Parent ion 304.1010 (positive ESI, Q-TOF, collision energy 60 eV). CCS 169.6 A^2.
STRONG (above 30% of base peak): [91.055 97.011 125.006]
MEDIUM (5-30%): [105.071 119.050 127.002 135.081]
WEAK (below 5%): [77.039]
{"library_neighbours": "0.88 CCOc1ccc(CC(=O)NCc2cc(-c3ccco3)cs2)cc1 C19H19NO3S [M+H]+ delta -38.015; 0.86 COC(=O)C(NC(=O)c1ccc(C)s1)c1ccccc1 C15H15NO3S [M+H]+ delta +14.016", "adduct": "[M+H]+", "candidate_formulas": "C16H15ClFN3 (-0.4 ppm), C16H17NO3S (+2.7 ppm), C8H21N3O5S2 (+4.8 ppm), C11H17F4NO2S (+7.0 ppm), C10H22ClNO5S (+9.9 ppm); 45 CHNOPSFCl formulas within 10 ppm", "formula": "C16H17NO3S", "smiles": "COC(=O)C(NC(=O)c1ccc(C)s1)c1ccc(C)cc1"}
